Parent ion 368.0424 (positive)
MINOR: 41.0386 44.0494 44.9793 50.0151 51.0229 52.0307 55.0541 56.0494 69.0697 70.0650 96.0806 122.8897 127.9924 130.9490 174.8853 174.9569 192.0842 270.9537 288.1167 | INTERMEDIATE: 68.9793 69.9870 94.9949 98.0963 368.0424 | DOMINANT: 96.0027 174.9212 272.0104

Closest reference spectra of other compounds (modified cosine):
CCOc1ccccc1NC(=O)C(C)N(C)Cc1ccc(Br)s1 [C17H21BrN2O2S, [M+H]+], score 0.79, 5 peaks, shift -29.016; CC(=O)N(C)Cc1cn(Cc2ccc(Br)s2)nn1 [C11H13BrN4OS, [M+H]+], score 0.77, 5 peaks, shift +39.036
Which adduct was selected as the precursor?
[M+H]+
Chemical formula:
C15H18BrN3OS
Inferred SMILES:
Brc1ccc(CN2CCCC(COc3ncccn3)C2)s1
Instrument:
Orbitrap ID-X, MSn scans merged into one pseudo-MS2
Energy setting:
stepped or merged NCE 20/30/40/60
